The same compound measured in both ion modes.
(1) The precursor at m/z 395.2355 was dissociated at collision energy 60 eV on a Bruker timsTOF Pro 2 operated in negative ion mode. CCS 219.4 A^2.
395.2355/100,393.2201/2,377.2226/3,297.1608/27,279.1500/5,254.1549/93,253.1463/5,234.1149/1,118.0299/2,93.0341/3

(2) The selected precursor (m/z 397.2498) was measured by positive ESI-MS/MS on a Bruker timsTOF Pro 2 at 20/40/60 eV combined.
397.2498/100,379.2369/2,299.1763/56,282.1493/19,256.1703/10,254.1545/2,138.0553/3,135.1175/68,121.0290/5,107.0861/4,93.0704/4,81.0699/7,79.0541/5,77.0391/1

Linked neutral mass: 396.2428 from 395.2355 as [M-H]-, 396.2425 from 397.2498 as [M+H]+
Question: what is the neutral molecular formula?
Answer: C24H32N2O3
Question: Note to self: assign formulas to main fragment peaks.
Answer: from the [M-H]- precursor, 297.1608 C18H21N2O2-, 279.1500 C18H19N2O-, 254.1549 C17H20NO-, 253.1463 C17H19NO-
Question: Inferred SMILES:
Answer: O=C(NC1CCC(O)CC1)c1ccc(NC(=O)C23CC4CC(CC(C4)C2)C3)cc1
